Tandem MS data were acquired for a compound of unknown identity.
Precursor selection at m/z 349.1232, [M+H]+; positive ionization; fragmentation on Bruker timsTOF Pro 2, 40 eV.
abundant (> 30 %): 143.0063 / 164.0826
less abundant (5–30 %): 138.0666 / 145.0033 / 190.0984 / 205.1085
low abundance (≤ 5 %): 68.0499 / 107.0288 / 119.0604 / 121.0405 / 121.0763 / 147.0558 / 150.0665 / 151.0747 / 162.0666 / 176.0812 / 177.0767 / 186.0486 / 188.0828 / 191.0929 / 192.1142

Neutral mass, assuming [M+H]+: 349.1232 - 1.0073 = 348.1159 Da.
Note: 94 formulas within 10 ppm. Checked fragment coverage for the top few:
C17H18ClFN4O +1.7 ppm, 100%
C16H18FN4O2P +2.2 ppm, 100%
C15H17FN6OS -2.7 ppm, 100%
C15H14F2N6O2 +3.7 ppm, 100%
Although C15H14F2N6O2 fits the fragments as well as C17H18ClFN4O does, the formula is C17H18ClFN4O (+1.7 ppm, RDBE 10).
Diagnostic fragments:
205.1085 C10H13N4O+, loss of C7H6ClF
190.0984 C10H12N3O+, loss of C7H7ClFN
164.0826 C8H10N3O+, loss of C9H9ClFN
162.0666 C8H8N3O+, loss of C9H11ClFN
147.0558 C8H7N2O+, loss of C9H12ClFN2
143.0063 C7H5ClF+, loss of C10H14N4O
138.0666 C6H8N3O+, loss of C11H11ClFN
Which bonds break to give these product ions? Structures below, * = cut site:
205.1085 *N1CCN(c2cc(C(N)=O)ccn2)CC1
143.0063 *Cc1ccc(F)cc1Cl
138.0666 *N(*)c1cc(C(N)=O)ccn1
The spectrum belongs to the C17H18ClFN4O compound NC(=O)c1ccnc(N2CCN(Cc3ccc(F)cc3Cl)CC2)c1.
Closely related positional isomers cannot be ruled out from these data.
